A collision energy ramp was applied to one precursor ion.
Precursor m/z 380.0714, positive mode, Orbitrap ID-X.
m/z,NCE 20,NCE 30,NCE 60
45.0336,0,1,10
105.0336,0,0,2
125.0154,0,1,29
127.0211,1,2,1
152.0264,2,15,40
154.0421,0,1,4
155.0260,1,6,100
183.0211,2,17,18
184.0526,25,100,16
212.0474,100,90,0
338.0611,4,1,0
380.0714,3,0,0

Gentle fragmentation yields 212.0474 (C10H11ClNO2+) as the main ion, while stronger fragmentation makes 155.0260 (C8H8ClO+) the main ion.
By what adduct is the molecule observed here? [M+H]+
Neutral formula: C18H18ClNO4S
Q: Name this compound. vicagrel
Give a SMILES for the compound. COC(=O)C(c1ccccc1Cl)N1CCc2sc(OC(C)=O)cc2C1
